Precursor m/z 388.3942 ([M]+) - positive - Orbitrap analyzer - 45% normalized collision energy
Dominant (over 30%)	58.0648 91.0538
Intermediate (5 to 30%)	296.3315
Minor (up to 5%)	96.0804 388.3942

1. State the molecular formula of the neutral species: C27H50N+
2. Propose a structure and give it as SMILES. C(CCCCCCCCCCC)CCCCCC[N+](C)(C)Cc1ccccc1
3. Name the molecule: N-Benzyldimethylstearyl ammonium
